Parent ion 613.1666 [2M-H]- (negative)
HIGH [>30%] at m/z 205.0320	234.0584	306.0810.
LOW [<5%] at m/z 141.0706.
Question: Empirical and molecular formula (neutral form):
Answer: C15H17NO4S
Question: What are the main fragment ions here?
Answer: 306.0810 C15H16NO4S-; 234.0584 C12H12NO2S-
Question: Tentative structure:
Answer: Cc1ccc2cc(S(=O)(=O)N(C)C(C)C(=O)O)ccc2c1
Question: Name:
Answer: 2-(N-methyl-6-methylnaphthalene-2-sulfonamido)propanoic acid
Question: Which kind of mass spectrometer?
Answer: Bruker timsTOF Pro 2
Question: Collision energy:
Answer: 40 eV
